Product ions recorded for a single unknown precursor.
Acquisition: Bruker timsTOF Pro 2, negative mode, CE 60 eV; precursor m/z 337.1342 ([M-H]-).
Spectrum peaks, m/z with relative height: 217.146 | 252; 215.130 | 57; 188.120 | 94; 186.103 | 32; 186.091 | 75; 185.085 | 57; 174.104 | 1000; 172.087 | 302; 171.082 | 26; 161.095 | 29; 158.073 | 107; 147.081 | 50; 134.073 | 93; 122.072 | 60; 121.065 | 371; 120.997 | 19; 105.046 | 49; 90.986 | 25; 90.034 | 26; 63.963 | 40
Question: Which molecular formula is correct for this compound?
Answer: C15H22N4O3S
Question: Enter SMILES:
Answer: O=S(=O)(C1COC1)N1CC(c2nc(C3CC3)n[nH]2)C(C2CC2)C1
Question: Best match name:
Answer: 3-cyclopropyl-5-[(3R,4R)-4-cyclopropyl-1-(oxetane-3-sulfonyl)pyrrolidin-3-yl]-1H-1,2,4-triazole
